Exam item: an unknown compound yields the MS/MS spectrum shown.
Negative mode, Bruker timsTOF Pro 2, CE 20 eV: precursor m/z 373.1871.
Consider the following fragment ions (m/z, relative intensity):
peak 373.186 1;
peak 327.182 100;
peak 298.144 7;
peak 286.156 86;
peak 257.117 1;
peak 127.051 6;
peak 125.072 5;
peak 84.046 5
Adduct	[M+HCOO]-
Formula	C18H24N4O2
Rdbe	9
Smiles	CCc1onc(C)c1NC(=O)NC1CCN(C)C1c1ccccc1
